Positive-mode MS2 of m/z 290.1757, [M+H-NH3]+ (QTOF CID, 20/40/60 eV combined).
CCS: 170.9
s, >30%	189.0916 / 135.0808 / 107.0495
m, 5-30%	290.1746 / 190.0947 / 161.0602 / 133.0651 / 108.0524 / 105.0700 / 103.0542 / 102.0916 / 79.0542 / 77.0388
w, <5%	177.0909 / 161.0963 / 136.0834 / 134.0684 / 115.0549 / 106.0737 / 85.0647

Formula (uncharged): C17H26N2O3
PRECURSOR_FORMULA: C17H24NO3+
Which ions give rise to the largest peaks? 189.0916 C12H13O2+; 161.0602 C10H9O2+; 135.0808 C9H11O+; 133.0651 C9H9O+; 107.0495 C7H7O+; 105.0700 C8H9+; 102.0916 C5H12NO+; 77.0388 C6H5+
Propose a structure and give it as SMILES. CCOc1ccc(CC(CNC(=O)C(C)(C)C)C(N)=O)cc1
Compound: 3-(2,2-dimethylpropanamido)-2-[(4-ethoxyphenyl)methyl]propanamide
